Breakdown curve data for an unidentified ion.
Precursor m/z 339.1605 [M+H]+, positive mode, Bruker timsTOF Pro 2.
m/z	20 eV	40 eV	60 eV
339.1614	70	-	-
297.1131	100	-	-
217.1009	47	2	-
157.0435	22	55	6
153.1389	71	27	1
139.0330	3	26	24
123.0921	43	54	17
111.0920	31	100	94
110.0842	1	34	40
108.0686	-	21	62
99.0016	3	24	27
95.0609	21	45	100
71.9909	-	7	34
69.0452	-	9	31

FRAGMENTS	297.1131 C11H17N6O2S+, 217.1009 C9H17N2O2S+, 157.0435 C6H9N2OS+, 153.1389 C9H17N2+, 139.0330 C6H7N2S+, 111.0920 C6H11N2+, 110.0842 C6H10N2+, 108.0686 C6H8N2+
FORMULA	C14H22N6O2S
SMILES	CC(C)c1cnc(S(=O)(=O)Cc2nnnn2C2CC2)n1C(C)C
